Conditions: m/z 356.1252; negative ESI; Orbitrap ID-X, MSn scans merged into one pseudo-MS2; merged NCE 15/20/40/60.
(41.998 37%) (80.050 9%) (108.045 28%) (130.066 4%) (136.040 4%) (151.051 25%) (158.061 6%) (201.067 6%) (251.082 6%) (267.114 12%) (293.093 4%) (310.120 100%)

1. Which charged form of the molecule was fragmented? [M+HCOO]-
2. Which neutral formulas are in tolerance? C17H17N3O3 (0.0 ppm), C9H19ClFN7O2 (-0.9 ppm), C11H23Cl2N5O (-3.1 ppm); 18 CHNOPSFCl formulas within 5 ppm
3. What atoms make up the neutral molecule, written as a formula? C17H17N3O3
4. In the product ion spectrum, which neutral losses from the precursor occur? CH2O2 (formic acid from the adduct) to 310.120
5. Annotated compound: (3S)-2-(2-hydroxy-6-methylpyridine-4-carbonyl)-1,2,3,4-tetrahydroisoquinoline-3-carboxamide
6. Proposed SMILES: Cc1cc(C(=O)N2Cc3ccccc3CC2C(N)=O)cc(=O)[nH]1
